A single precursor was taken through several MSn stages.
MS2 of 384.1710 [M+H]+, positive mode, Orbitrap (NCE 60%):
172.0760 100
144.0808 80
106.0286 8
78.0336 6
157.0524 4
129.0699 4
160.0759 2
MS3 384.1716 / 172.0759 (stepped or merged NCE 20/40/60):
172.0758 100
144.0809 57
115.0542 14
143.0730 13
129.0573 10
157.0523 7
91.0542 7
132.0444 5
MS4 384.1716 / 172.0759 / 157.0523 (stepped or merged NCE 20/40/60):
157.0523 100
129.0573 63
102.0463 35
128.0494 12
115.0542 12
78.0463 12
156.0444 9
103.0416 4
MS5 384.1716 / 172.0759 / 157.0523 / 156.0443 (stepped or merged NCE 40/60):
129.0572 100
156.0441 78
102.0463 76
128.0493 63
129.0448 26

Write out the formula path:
C24H22N3O2+, minus C13H12N2O gives C11H10NO+, minus CH3 gives C10H7NO+, minus H gives C10H6NO+
Deduce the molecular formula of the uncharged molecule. C24H21N3O2
Write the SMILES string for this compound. Cc1ccccc1N(Cc1cc2cccc(C)c2[nH]c1=O)C(=O)c1cccnc1
